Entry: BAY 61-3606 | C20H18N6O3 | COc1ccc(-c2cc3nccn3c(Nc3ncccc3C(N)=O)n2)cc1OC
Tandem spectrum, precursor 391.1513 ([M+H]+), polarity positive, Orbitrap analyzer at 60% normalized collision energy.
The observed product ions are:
121.0397 30 C6H5N2O+
146.0351 16
163.0616 10
185.0712 23
187.0617 13
213.0663 100
214.0741 32
229.0977 46
238.0728 82 C12H8N5O+
255.0881 12 C13H11N4O2+
330.0988 42 C18H12N5O2+
358.0935 77 C19H12N5O3+
